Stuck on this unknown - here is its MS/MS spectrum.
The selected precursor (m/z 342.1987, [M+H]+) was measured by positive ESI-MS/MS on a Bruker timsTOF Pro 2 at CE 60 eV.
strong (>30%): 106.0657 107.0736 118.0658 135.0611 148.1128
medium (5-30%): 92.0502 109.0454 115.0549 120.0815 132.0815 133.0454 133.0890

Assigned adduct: [M+H]+. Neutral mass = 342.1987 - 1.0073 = 341.1914 Da.
Exam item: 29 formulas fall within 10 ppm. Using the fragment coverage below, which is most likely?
C17H25F2N3O2 -0.2 ppm, 100%
C20H24FN3O +3.2 ppm, 100%
C13H21F2N9 +7.7 ppm, 100%
The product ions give C20H24FN3O and C13H21F2N9 the same support; formula: C20H24FN3O (+3.2 ppm, RDBE 10).
Annotated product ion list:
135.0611 C9H8F+, loss of C11H17N3O
133.0890 C9H11N+, loss of C11H14FN2O
133.0454 C9H6F+, loss of C11H19N3O
109.0454 C7H6F+, loss of C13H19N3O; fluorobenzyl
Product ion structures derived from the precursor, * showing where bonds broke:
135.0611 *C1CCc2cc(F)ccc21
133.0454 *C1CCc2cc(F)ccc21
109.0454 *Cc1cc(F)ccc1*
The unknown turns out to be 3-(5-fluoro-2,3-dihydro-1H-inden-1-yl)-1-[2-methyl-1-(3-methylpyridin-2-yl)propyl]urea; its formula is C20H24FN3O and its SMILES is Cc1cccnc1C(NC(=O)NC1CCc2cc(F)ccc21)C(C)C.
